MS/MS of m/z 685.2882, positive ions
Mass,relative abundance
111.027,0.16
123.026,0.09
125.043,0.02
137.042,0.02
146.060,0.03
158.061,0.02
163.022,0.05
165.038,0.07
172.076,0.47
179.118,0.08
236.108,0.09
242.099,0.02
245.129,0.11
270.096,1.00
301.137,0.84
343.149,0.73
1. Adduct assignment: [2M+H]+
2. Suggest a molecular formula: C19H22N2O2S
3. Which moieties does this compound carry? amide; benzene ring; thiophene
4. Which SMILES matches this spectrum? CC(=O)N(C)Cc1cccc(NC(=O)C2CC2c2ccc(C)s2)c1
5. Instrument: Bruker timsTOF Pro 2
6. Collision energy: 40 eV
7. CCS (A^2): 248.6
